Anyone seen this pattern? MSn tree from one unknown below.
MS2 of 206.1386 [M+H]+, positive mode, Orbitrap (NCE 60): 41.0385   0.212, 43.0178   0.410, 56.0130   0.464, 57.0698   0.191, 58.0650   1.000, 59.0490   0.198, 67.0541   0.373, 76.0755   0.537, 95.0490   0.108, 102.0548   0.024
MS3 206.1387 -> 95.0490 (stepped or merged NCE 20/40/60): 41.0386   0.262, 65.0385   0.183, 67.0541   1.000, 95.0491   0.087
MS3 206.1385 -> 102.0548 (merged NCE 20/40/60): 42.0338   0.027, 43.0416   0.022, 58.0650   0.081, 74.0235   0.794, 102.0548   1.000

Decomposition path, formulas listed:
C9H20NO4+ -(C3H13NO3)-> C6H7O+
C9H20NO4+ -(C5H12O2)-> C4H8NO2+
1. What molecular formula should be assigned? C9H19NO4
2. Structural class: Lipids and lipid-like molecules > Fatty Acyls > Fatty amides
3. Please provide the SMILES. CC(C)(CO)C(O)C(=O)NCCCO
